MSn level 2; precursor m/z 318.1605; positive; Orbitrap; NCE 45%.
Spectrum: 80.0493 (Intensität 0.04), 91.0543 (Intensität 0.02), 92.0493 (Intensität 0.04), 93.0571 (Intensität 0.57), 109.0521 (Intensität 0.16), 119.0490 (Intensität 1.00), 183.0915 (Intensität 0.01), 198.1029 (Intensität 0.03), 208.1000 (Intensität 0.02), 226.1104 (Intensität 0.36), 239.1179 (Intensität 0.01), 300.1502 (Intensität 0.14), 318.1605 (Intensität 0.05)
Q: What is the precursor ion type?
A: [M+H]+
Q: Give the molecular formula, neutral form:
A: C20H19N3O
Q: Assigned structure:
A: Cc1cccc(C(=O)Nc2ccc(NCc3cccnc3)cc2)c1
